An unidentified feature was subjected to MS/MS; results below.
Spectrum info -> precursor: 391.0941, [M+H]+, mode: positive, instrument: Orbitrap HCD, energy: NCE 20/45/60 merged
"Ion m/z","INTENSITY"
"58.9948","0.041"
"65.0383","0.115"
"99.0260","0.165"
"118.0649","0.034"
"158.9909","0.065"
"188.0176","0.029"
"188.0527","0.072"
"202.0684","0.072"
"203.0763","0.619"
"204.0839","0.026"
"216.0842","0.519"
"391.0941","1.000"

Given [M+H]+, one obtains M = 391.0941 - 1.0073 = 390.0868 Da.
Formula: C19H19FN2O2S2, -1.0 ppm, RDBE 11 (one of 96 candidates at 5 ppm).
Fragment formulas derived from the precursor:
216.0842 C13H14NS+, loss of C6H6FNO2S
203.0763 C12H13NS+, loss of C7H7FNO2S
202.0684 C12H12NS+, loss of C7H8FNO2S
188.0527 C11H10NS+, loss of C8H10FNO2S
158.9909 C6H4FO2S+, loss of C13H16N2S
99.0260 C5H7S+, loss of C14H13FN2O2S
Fragment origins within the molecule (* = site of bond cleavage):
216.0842 *CCc1sc(-c2cccc(C)c2)nc1C
203.0763 *Cc1sc(-c2cccc(C)c2)nc1C
202.0684 *Cc1sc(-c2cccc(C)c2)nc1C
188.0527 *c1sc(-c2cccc(C)c2)nc1C
So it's Cc1cccc(-c2nc(C)c(CCNS(=O)(=O)c3ccccc3F)s2)c1, which fits C19H19FN2O2S2.
